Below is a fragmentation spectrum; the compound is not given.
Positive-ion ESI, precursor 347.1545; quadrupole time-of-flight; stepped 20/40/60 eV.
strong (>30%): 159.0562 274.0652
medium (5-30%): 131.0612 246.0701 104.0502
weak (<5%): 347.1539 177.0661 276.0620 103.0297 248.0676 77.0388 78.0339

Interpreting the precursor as [M+H]+ gives M = 347.1545 - 1.0073, i.e. 346.1472 Da.
Mass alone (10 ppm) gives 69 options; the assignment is C17H22N4O2S, error +2.5 ppm, RDBE 9.
My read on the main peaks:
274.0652 C13H12N3O2S+, loss of C4H11N
246.0701 C12H12N3OS+, loss of C5H11NO
159.0562 C9H7N2O+, loss of C8H16N2OS
131.0612 C8H7N2+, loss of C9H16N2O2S
Possible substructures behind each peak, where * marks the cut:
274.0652 *C(=O)C1CSCN1C(=O)c1cn2c(C)cccc2n1
246.0701 *C1CSCN1C(=O)c1cn2c(C)cccc2n1
159.0562 *C(=O)c1cn2c(C)cccc2n1
131.0612 *c1cn2c(C)cccc2n1
Annotation: CCC(C)NC(=O)C1CSCN1C(=O)c1cn2c(C)cccc2n1, C17H22N4O2S
